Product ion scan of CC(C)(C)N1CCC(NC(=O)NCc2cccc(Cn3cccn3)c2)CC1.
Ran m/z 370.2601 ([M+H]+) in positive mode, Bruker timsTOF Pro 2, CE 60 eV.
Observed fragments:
82.0657:33[C5H8N+] 84.0813:100[C5H10N+] 91.0548:8[C7H7+] 101.1079:7[C5H13N2+] 105.0705:13[C8H9+] 120.0811:41[C8H10N+] 127.0875:20[C6H11N2O+] 144.0812:11 146.0604:48[C9H8NO+] 156.0691:9[C10H8N2+] 170.0844:8[C11H10N2+] 171.0917:37[C11H11N2+]
Collision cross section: 185.8
